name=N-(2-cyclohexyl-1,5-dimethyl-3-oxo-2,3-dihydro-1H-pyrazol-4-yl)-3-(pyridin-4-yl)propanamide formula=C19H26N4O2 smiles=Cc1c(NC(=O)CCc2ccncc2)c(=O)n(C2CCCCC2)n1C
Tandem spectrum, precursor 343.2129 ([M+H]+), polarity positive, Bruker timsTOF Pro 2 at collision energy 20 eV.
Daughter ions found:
strong (>30%): 261.1350 [C13H17N4O2+] 343.2131 [C19H27N4O2+]
medium (5-30%): 243.1248 [C13H15N4O+] 325.2031 [C19H25N4O+]
weak (<5%): 128.0825 [C5H10N3O+] 210.1603 [C11H20N3O+]
